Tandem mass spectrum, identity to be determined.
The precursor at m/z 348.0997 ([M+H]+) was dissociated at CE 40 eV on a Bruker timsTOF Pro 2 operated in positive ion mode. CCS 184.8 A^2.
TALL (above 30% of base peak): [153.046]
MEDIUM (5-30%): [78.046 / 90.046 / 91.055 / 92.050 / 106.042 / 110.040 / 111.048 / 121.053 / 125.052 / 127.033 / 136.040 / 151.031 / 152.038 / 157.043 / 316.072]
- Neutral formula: C16H14FN3O5
- In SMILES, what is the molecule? COC(=O)Nc1cc(NC(=O)Cc2ccc([N+](=O)[O-])cc2)ccc1F
